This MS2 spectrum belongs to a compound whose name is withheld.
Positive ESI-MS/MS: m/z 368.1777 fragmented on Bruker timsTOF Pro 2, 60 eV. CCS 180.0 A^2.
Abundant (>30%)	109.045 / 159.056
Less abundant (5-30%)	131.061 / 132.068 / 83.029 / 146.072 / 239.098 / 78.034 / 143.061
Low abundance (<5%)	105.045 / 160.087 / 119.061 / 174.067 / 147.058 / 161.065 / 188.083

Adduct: [M+H]+
Neutral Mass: 367.1696
Precursor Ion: C21H23FN3O2+
Fragments: 132.068 C8H8N2+; 131.061 C8H7N2+; 109.045 C7H6F+
Diagnostic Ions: 109.045 = fluorobenzyl
Formula: C21H22FN3O2
Rdbe: 12
Groups: tertiary amine; benzene ring; pyridine; pyrimidine; aryl fluoride
Smiles: O=c1cc(CN(Cc2cccc(F)c2)CC2CCCO2)nc2ccccn12
Name: 2-({[(3-fluorophenyl)methyl][(oxolan-2-yl)methyl]amino}methyl)-4H-pyrido[1,2-a]pyrimidin-4-one
